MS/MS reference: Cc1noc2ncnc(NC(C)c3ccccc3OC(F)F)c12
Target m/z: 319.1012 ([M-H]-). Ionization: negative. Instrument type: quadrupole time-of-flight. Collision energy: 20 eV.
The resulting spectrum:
large, above 30% of base peak: 269.1054 [C14H13N4O2-], 319.1013 [C15H13F2N4O2-], 149.0473 [C6H5N4O-]
medium, 5-30%: 183.0578
small, below 5%: 236.0728, 122.0371, 148.0408, 252.0784 [C14H10N3O2-]
CCS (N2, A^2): 167.0
